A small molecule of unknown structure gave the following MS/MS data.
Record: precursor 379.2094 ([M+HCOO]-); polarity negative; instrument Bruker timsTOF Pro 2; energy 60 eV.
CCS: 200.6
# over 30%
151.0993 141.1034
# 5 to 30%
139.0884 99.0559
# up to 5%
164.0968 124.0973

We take [M+HCOO]-, so the intact neutral weighs 379.2094 - 44.9982 = 334.2112 Da.
Accurate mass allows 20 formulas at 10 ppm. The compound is C16H26N6O2 (-1.6 ppm, 7 rings plus double bonds).
Main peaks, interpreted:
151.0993 C7H11N4-, loss of C10H16N2O4
141.1034 C7H13N2O-, loss of C10H14N4O3
139.0884 C7H11N2O-, loss of C10H16N4O3
99.0559 C4H7N2O-, loss of C13H20N4O3
Verdict: CC(=O)NC1CCCN(C(=O)Cn2nnnc2C2CCCCC2)C1 (formula C16H26N6O2).
